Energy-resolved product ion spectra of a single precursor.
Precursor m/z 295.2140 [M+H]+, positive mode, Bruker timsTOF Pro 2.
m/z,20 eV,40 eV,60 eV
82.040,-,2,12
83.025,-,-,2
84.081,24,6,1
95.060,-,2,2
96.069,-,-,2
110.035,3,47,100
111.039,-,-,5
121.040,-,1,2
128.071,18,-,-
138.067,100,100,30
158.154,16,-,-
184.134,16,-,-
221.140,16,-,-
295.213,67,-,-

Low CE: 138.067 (C6H8N3O+) most intense. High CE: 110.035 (C4H4N3O+) most intense.
1. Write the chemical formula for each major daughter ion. 221.140 C11H17N4O+; 184.134 C10H18NO2+; 158.154 C9H20NO+; 138.067 C6H8N3O+; 128.071 C6H10NO2+; 110.035 C4H4N3O+; 84.081 C5H10N+; 82.040 C3H4N3+
2. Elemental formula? C15H26N4O2
3. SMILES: N1(C(=O)Nc2cnn(CC)c2)CCC(OCC(C)C)CC1
